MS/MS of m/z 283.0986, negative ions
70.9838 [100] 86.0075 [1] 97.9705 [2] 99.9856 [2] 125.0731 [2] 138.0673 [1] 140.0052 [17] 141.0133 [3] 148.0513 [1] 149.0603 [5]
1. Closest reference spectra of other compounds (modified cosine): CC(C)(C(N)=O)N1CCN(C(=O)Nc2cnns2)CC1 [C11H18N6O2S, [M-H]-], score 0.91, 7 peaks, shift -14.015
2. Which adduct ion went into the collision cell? [M-H]-
3. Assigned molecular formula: C10H16N6O2S
4. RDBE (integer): 6
5. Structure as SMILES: CNC(=O)CN1CCN(C(=O)Nc2cnns2)CC1
6. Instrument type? Bruker timsTOF Pro 2
7. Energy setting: 40 eV
8. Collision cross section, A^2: 171.2
